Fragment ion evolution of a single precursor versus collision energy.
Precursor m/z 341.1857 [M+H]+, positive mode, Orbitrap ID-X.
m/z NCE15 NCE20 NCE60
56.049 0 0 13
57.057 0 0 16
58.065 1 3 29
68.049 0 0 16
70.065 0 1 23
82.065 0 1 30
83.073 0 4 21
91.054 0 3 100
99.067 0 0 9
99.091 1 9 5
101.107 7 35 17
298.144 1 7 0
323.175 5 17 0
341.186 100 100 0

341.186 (C20H25N2O3+) is most intense at low collision energy but is overtaken by 91.054 (C7H7+) at high collision energy.
Q: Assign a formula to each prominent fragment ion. 323.175 C20H23N2O2+, 101.107 C5H13N2+, 91.054 C7H7+, 83.073 C5H9N+, 82.065 C5H8N+, 70.065 C4H8N+, 68.049 C4H6N+, 58.065 C3H8N+
What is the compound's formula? C20H24N2O3
Proposed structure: O=C(COc1ccc(OCc2ccccc2)cc1)N1CCCNCC1
